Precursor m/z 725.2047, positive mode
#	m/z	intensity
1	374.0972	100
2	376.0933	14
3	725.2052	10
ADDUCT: [2M+Na]+
NEUTRAL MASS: 351.1075
FORMULA: C16H21N3O2S2
INSTRUMENT: Bruker timsTOF Pro 2
COLLISION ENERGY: 20 eV
CCS: 253.7
